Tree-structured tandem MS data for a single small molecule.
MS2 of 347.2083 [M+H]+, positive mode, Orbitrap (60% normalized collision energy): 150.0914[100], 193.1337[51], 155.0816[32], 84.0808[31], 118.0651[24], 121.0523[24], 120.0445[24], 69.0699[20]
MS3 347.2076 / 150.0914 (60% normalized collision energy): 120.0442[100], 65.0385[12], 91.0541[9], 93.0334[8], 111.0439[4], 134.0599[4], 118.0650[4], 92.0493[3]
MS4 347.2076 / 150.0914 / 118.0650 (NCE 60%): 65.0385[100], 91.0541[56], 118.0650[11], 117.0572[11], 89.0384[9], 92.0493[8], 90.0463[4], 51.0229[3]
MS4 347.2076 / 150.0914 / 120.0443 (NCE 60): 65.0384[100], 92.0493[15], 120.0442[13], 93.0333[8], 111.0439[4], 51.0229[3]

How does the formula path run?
C18H27N4O3+, minus C9H15N3O2 gives C9H12NO+, minus CH4O gives C8H8N+
C18H27N4O3+, minus C9H15N3O2 gives C9H12NO+, minus C2H6 gives C7H6NO+
Question: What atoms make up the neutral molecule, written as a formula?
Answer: C18H26N4O3
Question: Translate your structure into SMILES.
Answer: COc1ccccc1N1CCN(C(=O)NC2CCCCNC2=O)CC1
